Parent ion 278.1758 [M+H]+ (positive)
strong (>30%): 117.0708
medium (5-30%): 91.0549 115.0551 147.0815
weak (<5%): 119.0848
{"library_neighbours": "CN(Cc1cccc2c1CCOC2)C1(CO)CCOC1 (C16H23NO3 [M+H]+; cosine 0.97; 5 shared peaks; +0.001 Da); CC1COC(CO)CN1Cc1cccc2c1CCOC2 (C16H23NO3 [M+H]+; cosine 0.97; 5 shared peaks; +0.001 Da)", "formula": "C16H23NO3", "diagnostic_ions": "91.0549 = benzyl/tropylium", "smiles": "COCC1CC(O)CN1Cc1cccc2c1CCOC2", "instrument": "Bruker timsTOF Pro 2", "collision_energy": "40 eV", "ccs": "162.5"}
